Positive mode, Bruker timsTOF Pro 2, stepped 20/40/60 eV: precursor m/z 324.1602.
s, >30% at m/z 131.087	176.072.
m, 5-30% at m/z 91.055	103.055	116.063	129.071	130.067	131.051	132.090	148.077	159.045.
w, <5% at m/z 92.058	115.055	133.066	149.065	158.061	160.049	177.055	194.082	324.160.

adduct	[M+H]+
fragments	176.072 C10H10NO2+; 131.087 C10H11+; 91.055 C7H7+
formula	C20H21NO3
rdbe	11
smiles	O=C(CCc1ccccc1C(=O)O)NC1c2ccccc2CC1C
name	2-{2-[(2-methyl-2,3-dihydro-1H-inden-1-yl)carbamoyl]ethyl}benzoic acid
